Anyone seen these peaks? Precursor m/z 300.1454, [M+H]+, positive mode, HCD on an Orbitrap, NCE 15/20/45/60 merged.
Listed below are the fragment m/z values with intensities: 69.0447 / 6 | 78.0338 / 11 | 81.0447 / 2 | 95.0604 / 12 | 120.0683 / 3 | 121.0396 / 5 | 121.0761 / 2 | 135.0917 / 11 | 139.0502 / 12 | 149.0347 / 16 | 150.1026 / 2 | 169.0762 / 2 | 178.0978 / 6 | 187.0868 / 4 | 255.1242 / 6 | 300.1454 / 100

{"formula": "C15H17N5O2", "smiles": "NC(=O)c1ccc(C(=O)N2CCCC(c3ncc[nH]3)C2)cn1"}
